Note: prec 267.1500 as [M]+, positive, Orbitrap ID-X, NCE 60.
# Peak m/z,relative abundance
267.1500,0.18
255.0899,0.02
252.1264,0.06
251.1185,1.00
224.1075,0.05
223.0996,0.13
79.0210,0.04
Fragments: 252.1264 C16H16N2O+; 251.1185 C16H15N2O+; 223.0996 C15H13NO+
Neutral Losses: CH3 (a methyl radical) to 252.1264
Formula: C17H19N2O+
Name: 3,6-bis(dimethylamino)xanthylium
Smiles: c12cc(N(C)C)ccc1cc1ccc(=[N+](C)C)cc-1o2
